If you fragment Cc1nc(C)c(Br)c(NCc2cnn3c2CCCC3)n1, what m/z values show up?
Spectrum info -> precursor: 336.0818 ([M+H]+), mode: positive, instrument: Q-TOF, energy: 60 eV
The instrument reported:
# mz,rel_int
135.092,100
107.061,63
201.998,9
80.050,3
160.971,3
77.039,3
133.076,2
